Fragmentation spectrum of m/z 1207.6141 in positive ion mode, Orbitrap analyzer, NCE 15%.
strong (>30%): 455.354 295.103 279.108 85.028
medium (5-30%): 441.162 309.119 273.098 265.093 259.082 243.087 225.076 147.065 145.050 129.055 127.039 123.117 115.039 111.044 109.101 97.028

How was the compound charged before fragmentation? [M+H]+. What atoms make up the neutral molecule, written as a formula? C58H94O26. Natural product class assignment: Terpenoids > Triterpenoids. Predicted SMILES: CC(C)=CC1CC(C)(O)C2C3CCC4C5(C)CCC(OC6OCC(O)C(OC7OC(COC8OC(CO)C(O)C(O)C8O)C(O)C(O)C7OC7OCC(O)C(O)C7O)C6OC6OC(C)C(O)C(O)C6O)C(C)(C)C5CCC4(C)C34COC2(C4)O1. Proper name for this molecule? Jujuboside A. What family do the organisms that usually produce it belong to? Rhamnaceae.
